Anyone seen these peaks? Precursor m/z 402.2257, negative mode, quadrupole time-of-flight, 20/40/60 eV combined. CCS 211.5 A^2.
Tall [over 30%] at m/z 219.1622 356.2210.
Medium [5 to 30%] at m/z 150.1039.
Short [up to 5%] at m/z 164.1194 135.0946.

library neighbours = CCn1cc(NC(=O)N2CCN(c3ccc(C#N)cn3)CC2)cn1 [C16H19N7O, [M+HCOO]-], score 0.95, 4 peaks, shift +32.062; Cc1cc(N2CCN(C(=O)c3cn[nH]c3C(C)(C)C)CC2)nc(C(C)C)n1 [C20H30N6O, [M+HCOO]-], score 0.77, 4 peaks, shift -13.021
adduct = [M+HCOO]-
neutral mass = 357.2277
formula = C18H27N7O
neutral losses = CH2O2 (formic acid from the adduct) to 356.2210
smiles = c1cn(CCNC(=O)N2CCN(c3cc(C)nc(C(C)C)n3)CC2)cn1
